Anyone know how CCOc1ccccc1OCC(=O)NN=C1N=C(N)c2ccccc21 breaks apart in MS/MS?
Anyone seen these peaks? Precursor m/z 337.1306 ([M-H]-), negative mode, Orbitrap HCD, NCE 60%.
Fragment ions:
41.9979:3[CNO-] 102.0340:20[C7H4N-] 108.0208:56 109.0286:100[C6H5O2-] 130.0526:4[C8H6N2-] 143.0478:3[C8H5N3-] 143.0605:4[C9H7N2-] 159.0663:6[C8H7N4-]
